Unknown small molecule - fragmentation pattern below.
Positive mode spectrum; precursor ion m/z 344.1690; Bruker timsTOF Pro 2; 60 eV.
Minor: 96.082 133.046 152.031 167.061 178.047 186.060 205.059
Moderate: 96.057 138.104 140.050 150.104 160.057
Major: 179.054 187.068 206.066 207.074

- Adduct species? [M+H]+
- From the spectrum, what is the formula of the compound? C18H19F2N5
- Groups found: aniline nitrogen, benzene ring, pyridine, aryl fluoride
- SMILES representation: Cc1cc(NCc2nnc3n2CCCCC3)c2ccc(F)c(F)c2n1
